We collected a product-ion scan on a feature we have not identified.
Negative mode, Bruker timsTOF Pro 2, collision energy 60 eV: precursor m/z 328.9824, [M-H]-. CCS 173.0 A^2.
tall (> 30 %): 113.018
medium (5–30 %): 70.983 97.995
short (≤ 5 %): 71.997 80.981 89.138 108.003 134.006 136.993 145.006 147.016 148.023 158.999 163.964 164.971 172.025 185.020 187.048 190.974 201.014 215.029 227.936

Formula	C12H11ClN2O3S2
Smiles	CC(C(=O)NCc1nc(C(=O)O)cs1)c1ccc(Cl)s1
